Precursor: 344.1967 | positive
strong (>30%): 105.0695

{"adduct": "[M+H]+", "candidate_formulas": "C19H25N3O3 (-0.5 ppm), C11H29N5O5S (+1.4 ppm), C13H26N7O2P (+2.5 ppm), C12H31ClN5O2P (-2.8 ppm), C13H31Cl2N5O (-3.3 ppm); 18 CHNOPSFCl formulas within 5 ppm", "formula": "C19H25N3O3", "fragments": "105.0695 C8H9+", "rdbe": "9", "smiles": "Cc1ccc(CN2CC(C(=O)N3CCNC(=O)C3(C)C)CC2=O)cc1", "instrument": "Orbitrap ID-X", "collision_energy": "NCE 30"}
